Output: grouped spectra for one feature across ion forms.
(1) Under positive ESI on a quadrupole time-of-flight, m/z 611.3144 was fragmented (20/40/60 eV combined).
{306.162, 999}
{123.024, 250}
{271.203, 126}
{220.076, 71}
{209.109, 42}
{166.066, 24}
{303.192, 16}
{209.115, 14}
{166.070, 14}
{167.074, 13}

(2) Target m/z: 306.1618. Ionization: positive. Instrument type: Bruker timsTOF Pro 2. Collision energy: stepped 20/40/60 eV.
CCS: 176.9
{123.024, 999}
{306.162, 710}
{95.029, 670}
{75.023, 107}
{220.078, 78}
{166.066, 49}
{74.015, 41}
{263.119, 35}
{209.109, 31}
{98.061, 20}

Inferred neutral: 305.1536 from 611.3144 as [2M+H]+; 305.1545 from 306.1618 as [M+H]+
1. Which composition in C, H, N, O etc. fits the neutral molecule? C16H20FN3O2
2. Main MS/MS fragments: from the [2M+H]+ precursor, 306.162 C16H21FN3O2+; 123.024 C7H4FO+
3. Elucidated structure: O=C1CCC(CN2CCN(C(=O)c3cccc(F)c3)CC2)N1
